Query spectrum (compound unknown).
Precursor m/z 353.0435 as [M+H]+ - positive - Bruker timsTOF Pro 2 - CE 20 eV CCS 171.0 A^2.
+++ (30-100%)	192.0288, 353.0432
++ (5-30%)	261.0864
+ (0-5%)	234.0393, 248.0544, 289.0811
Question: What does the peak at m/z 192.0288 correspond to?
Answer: C10H7FNS+
Question: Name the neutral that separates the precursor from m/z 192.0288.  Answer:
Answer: C5H7NO3S
Question: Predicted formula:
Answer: C15H13FN2O3S2
Question: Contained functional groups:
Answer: sulfone, benzene ring, thiazole, aryl fluoride
Question: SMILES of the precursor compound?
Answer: Cc1cc(CS(=O)(=O)Cc2csc(-c3ccc(F)cc3)n2)on1
